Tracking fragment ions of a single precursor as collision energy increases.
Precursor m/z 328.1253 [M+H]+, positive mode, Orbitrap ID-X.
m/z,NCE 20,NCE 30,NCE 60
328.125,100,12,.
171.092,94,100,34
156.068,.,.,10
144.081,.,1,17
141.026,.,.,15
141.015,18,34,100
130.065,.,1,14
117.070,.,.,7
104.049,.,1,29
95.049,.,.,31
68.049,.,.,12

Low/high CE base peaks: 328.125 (C18H16F2N3O+) / 141.015 (C7H3F2O+).
Q: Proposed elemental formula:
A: C18H15F2N3O
Q: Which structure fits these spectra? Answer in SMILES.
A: O=C(NCCc1cnn(-c2ccccc2)c1)c1cccc(F)c1F
